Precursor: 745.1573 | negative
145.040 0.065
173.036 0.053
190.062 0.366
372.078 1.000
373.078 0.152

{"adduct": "[2M-H]-", "formula": "C18H16ClN3O4", "fragments": "190.062 C9H8N3O2-, 173.036 C9H5N2O2-, 145.040 C8H5N2O-", "rdbe": "12", "groups": "carboxylic acid; amide; benzene ring; imidazole; aryl chloride", "smiles": "c12ccccc1[nH]c(=O)n2CC(=O)NC(CC(=O)O)c1cccc(Cl)c1", "instrument": "Bruker timsTOF Pro 2", "collision_energy": "20/40/60 eV combined", "ccs": "252.2"}
